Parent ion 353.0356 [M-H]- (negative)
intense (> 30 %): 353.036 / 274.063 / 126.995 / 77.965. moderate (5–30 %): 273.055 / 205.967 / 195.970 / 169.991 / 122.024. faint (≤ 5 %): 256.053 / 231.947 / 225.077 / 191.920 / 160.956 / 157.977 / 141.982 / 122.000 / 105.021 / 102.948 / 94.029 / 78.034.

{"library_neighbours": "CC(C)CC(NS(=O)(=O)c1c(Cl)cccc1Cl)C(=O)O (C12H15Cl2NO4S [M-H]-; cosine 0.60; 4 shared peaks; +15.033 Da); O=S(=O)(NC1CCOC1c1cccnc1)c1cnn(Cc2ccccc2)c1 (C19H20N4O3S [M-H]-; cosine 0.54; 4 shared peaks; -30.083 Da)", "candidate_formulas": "C15H18Cl2F2OS (+1.5 ppm), C9H7F5N8S (-1.6 ppm), C14H12FN2O6P (+3.3 ppm), C15H15ClN2O4S (-3.5 ppm); 75 CHNOPSFCl formulas within 5 ppm", "formula": "C15H15ClN2O4S", "precursor_ion": "C15H14ClN2O4S-", "rdbe": "9", "class": "Benzene and substituted derivatives / Anilides", "name": "Xipamide", "smiles": "O=S(N)(=O)c1cc(C(=O)Nc2c(C)cccc2C)c(O)cc1Cl", "instrument": "Orbitrap ID-X", "collision_energy": "45% (normalized)"}
